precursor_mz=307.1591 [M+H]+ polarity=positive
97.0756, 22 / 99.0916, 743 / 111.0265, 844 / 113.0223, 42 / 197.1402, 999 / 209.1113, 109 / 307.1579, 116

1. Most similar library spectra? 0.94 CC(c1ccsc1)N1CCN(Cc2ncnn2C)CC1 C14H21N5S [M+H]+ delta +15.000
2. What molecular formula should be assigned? C15H22N4OS
3. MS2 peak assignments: 197.1402 C9H17N4O+, 111.0265 C6H7S+, 99.0916 C5H11N2+
4. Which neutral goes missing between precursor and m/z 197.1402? C6H6S
5. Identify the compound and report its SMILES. CCc1nnc(CN2CCN(C(C)c3ccsc3)CC2)o1
6. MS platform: Bruker timsTOF Pro 2
7. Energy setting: 20 eV
8. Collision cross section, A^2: 169.1
